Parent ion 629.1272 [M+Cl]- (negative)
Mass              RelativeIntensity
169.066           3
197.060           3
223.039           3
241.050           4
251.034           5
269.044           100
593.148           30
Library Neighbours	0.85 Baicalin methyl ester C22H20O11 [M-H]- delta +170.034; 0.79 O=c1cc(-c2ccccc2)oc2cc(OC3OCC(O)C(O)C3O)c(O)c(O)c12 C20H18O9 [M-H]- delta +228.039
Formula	C27H30O15
Class	Phenylpropanoids and polyketides > Flavonoids > Flavonoid glycosides
Smiles	O=c1cc(-c2ccccc2)oc2cc(OC3OC(COC4OC(CO)C(O)C(O)C4O)C(O)C(O)C3O)c(O)c(O)c12
Name	Oroxin B
Instrument	Orbitrap ID-X
Collision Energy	merged NCE 15/20/60
